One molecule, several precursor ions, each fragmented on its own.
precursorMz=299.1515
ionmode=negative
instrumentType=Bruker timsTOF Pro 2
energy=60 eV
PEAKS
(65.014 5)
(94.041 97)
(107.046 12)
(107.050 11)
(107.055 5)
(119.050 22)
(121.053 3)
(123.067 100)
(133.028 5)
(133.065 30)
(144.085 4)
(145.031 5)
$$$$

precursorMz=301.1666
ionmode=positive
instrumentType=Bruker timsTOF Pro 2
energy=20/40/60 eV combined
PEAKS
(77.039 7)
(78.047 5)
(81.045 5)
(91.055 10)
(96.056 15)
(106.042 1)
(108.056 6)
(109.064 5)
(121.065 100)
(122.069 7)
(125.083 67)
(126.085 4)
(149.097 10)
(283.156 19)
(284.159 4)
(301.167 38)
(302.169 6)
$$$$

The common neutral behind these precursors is 300.1588 from 299.1515 as [M-H]-; 300.1593 from 301.1666 as [M+H]+.
Formula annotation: C16H20N4O2
Determine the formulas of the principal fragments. from the [M+H]+ precursor, 283.156 C16H19N4O+, 125.083 C5H9N4+, 121.065 C8H9O+, 96.056 C4H6N3+, 91.055 C7H7+
Any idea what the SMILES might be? COc1ccc(CC(C)C(=O)NCc2nccc(N)n2)cc1
